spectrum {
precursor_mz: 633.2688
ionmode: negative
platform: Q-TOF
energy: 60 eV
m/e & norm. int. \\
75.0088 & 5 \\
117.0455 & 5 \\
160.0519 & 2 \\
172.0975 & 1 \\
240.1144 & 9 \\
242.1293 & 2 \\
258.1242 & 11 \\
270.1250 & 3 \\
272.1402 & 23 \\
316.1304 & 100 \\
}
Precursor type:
[2M-H]-
Which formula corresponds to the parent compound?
C16H19N3O4
MS2 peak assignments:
316.1304 C16H18N3O4-, 272.1402 C15H18N3O2-, 258.1242 C14H16N3O2-, 240.1144 C14H14N3O-, 117.0455 C7H5N2-, 75.0088 C2H3O3-
Assigned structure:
O=C(O)COCC1CCN(C(=O)c2cc3cccnc3[nH]2)CC1
